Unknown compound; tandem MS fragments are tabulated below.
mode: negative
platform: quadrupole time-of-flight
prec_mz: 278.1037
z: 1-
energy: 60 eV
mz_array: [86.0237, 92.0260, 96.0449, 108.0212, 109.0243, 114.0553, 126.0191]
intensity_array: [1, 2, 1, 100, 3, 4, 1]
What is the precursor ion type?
[M-H]-
Neutral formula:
C14H17NO5
Report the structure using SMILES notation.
COc1ccccc1OCC(=O)NC1(C(=O)O)CCC1
Q: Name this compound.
1-[2-(2-methoxyphenoxy)acetamido]cyclobutane-1-carboxylic acid
